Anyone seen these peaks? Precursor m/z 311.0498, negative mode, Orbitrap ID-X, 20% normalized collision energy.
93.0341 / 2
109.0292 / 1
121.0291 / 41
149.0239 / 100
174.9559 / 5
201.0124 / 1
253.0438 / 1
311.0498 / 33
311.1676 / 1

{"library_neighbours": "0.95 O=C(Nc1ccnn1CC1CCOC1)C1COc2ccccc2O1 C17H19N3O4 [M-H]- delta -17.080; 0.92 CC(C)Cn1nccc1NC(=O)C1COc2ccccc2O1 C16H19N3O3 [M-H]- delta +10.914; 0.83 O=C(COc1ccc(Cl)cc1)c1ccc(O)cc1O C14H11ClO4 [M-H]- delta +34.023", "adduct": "[M-H]-", "formula": "C16H12N2O3S", "precursor_ion": "C16H11N2O3S-", "fragments": "149.0239 C8H5O3-; 121.0291 C7H5O2-", "smiles": "O=C(Nc1ccc2ncsc2c1)C1COc2ccccc2O1"}
